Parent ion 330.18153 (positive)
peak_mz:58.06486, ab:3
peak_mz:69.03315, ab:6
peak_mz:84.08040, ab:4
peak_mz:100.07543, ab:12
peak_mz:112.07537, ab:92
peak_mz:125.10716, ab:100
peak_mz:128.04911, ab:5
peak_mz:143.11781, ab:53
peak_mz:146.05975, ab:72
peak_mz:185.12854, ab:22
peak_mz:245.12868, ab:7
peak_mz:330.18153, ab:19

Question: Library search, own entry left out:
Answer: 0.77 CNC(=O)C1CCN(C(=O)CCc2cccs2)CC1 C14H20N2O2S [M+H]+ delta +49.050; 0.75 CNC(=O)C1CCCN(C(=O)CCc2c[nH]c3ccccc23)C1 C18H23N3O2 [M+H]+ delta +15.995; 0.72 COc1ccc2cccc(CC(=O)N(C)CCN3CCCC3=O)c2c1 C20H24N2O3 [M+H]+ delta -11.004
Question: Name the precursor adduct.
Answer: [M+H]+
Question: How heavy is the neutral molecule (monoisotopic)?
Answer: 329.1739
Question: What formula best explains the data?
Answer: C18H23N3O3
Question: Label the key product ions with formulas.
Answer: 146.05975 C9H8NO+, 125.10716 C7H13N2+, 112.07537 C6H10NO+
Question: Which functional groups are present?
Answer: amide, lactam, benzene ring
Question: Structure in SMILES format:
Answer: CN(CCN1CCCC1=O)C(=O)CC1CC(=O)Nc2ccccc21
Question: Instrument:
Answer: Orbitrap ID-X
Question: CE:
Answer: NCE 20/30/60 merged
